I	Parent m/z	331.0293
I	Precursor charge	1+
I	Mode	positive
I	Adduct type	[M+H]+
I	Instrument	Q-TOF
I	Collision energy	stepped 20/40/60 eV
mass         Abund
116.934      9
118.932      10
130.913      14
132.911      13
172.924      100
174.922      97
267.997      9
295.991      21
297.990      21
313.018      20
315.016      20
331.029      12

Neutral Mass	330.0215
Precursor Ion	C12H16BrN2O4+
Formula	C12H15BrN2O4
Rdbe	6
Smiles	NC(=O)CC1(O)CCCN(C(=O)c2ccoc2Br)C1
Name	2-[1-(2-bromofuran-3-carbonyl)-3-hydroxypiperidin-3-yl]acetamide
